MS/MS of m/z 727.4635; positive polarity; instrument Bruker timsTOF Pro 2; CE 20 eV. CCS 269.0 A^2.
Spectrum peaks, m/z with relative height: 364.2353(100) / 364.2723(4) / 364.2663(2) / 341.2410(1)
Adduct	[2M+H]+
Formula	C18H29N5O3
Rdbe	7
